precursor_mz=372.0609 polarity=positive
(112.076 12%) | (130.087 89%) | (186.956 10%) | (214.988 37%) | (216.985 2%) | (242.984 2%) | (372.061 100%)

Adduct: [M+H]+
Formula: C16H19BrFNO3
Precursor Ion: C16H20BrFNO3+
Smiles: CC(Cc1ccc(F)c(Br)c1)C(=O)N1CCC(C(=O)O)CC1
Instrument: Bruker timsTOF Pro 2
Collision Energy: 20 eV
Ccs: 172.6
